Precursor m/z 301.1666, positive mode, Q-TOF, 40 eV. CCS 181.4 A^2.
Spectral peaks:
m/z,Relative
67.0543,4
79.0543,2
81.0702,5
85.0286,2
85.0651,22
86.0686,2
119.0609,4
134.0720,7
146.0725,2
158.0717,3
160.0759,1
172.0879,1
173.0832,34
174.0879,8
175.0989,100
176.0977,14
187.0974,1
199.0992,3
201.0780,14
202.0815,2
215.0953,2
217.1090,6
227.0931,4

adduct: [M+H]+
precursor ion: C16H21N4O2+
formula: C16H20N4O2
rdbe: 9
groups: amide, benzene ring
smiles: Cn1cnc(-c2ccc(NC(=O)CC3CCCCO3)cc2)n1
